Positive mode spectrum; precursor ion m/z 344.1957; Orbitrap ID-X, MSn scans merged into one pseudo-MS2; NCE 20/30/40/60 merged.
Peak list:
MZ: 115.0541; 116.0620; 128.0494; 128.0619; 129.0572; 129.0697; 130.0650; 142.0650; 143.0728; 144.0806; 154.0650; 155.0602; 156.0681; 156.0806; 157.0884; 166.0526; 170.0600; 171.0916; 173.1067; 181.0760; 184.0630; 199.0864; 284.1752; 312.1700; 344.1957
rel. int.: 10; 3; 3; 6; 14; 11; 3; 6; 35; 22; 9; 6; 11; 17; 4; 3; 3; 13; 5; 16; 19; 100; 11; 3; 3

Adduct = [M+H]+
Formula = C19H25N3O3
Smiles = COC(=O)C(CC(C)C)NC(=O)N1CCc2c([nH]c3ccccc23)C1
